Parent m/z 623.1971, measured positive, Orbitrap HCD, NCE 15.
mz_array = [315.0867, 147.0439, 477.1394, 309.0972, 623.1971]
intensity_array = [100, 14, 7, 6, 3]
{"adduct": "[M+H]+", "formula": "C29H34O15", "precursor_ion": "C29H35O15+", "rdbe": "13", "smiles": "COc1ccc(-c2cc(=O)c3c(O)c(OC)c(OC4OC(CO)C(O)C(O)C4OC4OC(C)C(O)C(O)C4O)cc3o2)cc1"}
